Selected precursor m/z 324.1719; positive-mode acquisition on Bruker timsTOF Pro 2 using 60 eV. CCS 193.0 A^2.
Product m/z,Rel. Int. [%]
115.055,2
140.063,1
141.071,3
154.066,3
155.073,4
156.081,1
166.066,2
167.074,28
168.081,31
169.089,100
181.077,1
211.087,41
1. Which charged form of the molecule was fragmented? [M+H]+
2. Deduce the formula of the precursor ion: C19H22N3O2+
3. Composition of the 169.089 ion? C12H11N+
4. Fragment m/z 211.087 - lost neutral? C6H11NO
5. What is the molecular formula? C19H21N3O2
6. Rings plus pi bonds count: 11
7. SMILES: c1cc(-c2cccnc2)ccc1CNC(=O)C1CCCN(C)C1=O
